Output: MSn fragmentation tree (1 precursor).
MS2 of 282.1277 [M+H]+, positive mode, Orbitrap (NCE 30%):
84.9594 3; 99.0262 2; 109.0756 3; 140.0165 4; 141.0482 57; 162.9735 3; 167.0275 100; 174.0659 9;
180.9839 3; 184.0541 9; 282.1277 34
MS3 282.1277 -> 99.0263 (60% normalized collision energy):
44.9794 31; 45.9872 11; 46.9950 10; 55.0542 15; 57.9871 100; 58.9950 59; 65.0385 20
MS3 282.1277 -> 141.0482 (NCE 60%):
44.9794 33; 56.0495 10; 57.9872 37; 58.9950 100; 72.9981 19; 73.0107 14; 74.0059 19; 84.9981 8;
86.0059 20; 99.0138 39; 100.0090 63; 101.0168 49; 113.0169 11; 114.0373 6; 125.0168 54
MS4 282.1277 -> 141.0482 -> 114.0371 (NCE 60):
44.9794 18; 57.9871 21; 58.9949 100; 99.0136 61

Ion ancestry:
C13H20N3O2S+ -(C7H11NO2)-> C6H9N2S+ -(CHN)-> C5H8NS+
formula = C13H19N3O2S
smiles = C1CC1Nc1ncc(C(=O)NC(C)C2CCOC2)s1
